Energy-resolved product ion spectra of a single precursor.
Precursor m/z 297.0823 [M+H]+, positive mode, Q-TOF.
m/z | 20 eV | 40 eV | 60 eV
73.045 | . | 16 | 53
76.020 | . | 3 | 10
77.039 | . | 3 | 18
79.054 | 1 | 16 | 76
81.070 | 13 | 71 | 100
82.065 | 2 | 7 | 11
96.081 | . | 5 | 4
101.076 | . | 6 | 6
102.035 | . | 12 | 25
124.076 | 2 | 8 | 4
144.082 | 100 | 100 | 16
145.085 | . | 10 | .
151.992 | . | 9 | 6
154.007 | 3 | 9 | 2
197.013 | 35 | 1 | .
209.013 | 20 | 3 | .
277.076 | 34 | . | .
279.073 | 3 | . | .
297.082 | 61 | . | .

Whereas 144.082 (C7H11FNO+) is the most intense fragment under gentle conditions, 81.070 (C6H9+) prevails under harsh ones.
FORMULA	C12H13FN4O2S
SMILES	CC1(F)CCN(C(=O)c2nnc(-c3cscn3)o2)CC1
